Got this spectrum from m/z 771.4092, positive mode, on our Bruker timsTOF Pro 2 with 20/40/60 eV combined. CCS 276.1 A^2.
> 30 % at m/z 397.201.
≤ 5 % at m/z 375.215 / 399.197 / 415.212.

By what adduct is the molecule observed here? [2M+Na]+. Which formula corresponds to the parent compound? C23H26N4O. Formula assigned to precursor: C46H52N8NaO2+. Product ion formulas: 397.201 C23H26N4NaO+. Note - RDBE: 13.
